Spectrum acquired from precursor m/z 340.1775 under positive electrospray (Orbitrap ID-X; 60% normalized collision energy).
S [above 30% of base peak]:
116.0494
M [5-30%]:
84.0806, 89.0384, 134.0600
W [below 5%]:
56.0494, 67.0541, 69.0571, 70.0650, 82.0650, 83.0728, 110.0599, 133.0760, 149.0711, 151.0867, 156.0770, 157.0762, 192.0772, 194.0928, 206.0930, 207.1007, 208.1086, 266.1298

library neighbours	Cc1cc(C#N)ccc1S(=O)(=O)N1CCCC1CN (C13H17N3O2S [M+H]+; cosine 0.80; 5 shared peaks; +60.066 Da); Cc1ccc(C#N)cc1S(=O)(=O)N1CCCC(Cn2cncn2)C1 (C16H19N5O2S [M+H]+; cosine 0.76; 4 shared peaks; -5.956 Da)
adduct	[M+H]+
neutral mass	339.1695
formula	C18H21N5O2
fragments	194.0928 C9H12N3O2+; 116.0494 C8H6N+; 89.0384 C7H5+; 84.0806 C5H10N+; 83.0728 C5H9N+; 82.0650 C5H8N+
diagnostic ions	84.0806 = tetrahydropyridinium (piperidine type)
rdbe	11
smiles	Cn1c(=O)cc(N2CCCC(N)C2)n(Cc2ccccc2C#N)c1=O
name	Alogliptin
